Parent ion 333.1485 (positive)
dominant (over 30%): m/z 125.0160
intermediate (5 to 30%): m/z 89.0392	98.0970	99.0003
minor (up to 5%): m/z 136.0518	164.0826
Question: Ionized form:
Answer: [M+H]+
Question: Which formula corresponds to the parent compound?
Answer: C17H21ClN4O
Question: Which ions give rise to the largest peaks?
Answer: 125.0160 C7H6Cl+; 98.0970 C6H12N+; 89.0392 C7H5+
Question: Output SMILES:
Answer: CC1NCCCC1C(=O)Nc1nccn1Cc1ccccc1Cl
Question: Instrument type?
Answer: Bruker timsTOF Pro 2
Question: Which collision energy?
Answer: 60 eV
